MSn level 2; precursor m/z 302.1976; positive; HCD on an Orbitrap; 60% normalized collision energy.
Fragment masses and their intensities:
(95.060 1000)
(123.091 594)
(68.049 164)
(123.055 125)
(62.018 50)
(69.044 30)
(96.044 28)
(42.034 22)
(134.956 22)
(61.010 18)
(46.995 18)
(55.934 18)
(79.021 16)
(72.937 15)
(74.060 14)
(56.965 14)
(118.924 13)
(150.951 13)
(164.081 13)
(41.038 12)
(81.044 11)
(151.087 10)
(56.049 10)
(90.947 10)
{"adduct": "[M+H]+", "formula": "C16H23N5O", "fragments": "123.091 C7H11N2+, 123.055 C6H7N2O+, 95.060 C5H7N2+, 68.049 C4H6N+", "smiles": "CCOc1ncnc2c1CN(CCc1cnn(CC)c1)CC2"}
